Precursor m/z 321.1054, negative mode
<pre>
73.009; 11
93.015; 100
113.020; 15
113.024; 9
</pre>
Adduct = [M-H]-
Formula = C16H16F2N2O3
Smiles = CCOc1cc(CNC(=O)c2c(F)ccc(F)c2OC)ccn1
Instrument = Bruker timsTOF Pro 2
Collision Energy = 60 eV
Ccs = 177.0
